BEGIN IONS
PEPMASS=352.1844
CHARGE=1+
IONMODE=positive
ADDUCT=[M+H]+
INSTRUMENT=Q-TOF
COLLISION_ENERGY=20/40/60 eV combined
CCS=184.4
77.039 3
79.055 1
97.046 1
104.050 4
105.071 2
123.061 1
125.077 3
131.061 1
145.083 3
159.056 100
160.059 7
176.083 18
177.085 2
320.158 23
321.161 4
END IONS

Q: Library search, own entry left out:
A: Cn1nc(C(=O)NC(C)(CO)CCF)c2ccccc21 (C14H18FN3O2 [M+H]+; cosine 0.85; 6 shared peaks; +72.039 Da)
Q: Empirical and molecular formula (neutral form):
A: C18H23F2N3O2
Q: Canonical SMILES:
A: COC1(CNC(=O)c2nn(C)c3ccccc23)CCC(C(F)F)CC1
